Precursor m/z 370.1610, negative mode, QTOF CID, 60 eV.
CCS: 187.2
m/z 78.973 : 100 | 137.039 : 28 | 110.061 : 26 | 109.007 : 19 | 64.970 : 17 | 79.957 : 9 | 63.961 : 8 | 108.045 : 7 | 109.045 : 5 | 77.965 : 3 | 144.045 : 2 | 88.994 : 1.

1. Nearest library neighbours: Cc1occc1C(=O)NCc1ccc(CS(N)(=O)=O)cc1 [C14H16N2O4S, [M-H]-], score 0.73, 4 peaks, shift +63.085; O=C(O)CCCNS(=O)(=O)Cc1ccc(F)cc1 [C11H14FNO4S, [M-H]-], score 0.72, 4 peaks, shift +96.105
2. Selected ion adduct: [M-H]-
3. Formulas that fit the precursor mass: C11H26ClN7O5 (-0.3 ppm), C17H26FN3O3S (+1.0 ppm), C14H24F3N3O5 (+4.0 ppm), C12H29N5O4S2 (+5.9 ppm); 68 CHNOPSFCl formulas within 10 ppm
4. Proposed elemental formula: C17H26FN3O3S
5. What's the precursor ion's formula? C17H25FN3O3S-
6. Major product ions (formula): 137.039 C3H9N2O2S-; 110.061 C6H8NO-; 109.007 CH5N2O2S-; 78.973 HNO2S-; 64.970 HO2S-
7. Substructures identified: amide, sulfonamide, benzene ring, piperidine, aryl fluoride
8. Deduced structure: c1c(CNC(=O)C2CCN(S(=O)(=O)N(C)CC)CC2)ccc(C)c1F
